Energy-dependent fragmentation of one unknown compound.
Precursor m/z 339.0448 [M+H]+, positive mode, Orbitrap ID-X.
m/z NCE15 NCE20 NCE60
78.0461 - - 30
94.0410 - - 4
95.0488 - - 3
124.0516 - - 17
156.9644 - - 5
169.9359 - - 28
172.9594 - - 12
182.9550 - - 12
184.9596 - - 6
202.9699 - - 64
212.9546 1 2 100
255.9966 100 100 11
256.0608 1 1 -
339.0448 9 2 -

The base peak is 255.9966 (C10H11BrNO2+) when the collision energy is low and 212.9546 (C8H6BrO2+) when it is high.
1. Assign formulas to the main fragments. 255.9966 C10H11BrNO2+, 212.9546 C8H6BrO2+, 172.9594 C6H6BrO+, 78.0461 C6H6+
2. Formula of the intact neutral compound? C13H15BrN4O2
3. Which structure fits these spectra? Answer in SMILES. COc1cc(Br)cc(C(=O)NCCn2cnnc2C)c1
